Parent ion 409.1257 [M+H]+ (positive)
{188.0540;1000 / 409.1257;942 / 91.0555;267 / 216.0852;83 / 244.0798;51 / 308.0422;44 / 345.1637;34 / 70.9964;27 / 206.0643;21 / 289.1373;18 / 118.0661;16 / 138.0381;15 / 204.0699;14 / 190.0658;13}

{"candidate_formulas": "C19H24N2O4S2 (+1.7 ppm), C10H21ClF3N8O2P (+4.5 ppm), C18H27Cl2FN2OS (-5.1 ppm), C17H26Cl2N2O5 (-8.5 ppm); 203 CHNOPSFCl formulas within 10 ppm", "formula": "C19H24N2O4S2", "groups": "amide; sulfone; benzene ring; thiazole", "smiles": "CC(C(=O)NCC1CCCO1)S(=O)(=O)Cc1csc(Cc2ccccc2)n1", "instrument": "Bruker timsTOF Pro 2", "collision_energy": "20/40/60 eV combined", "ccs": "191.3"}
